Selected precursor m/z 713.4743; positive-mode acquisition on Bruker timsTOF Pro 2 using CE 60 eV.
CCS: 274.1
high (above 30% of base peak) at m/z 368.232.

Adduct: [2M+Na]+
Neutral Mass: 345.2416
Formula: C20H31N3O2
Fragments: 368.232 C20H31N3NaO2+
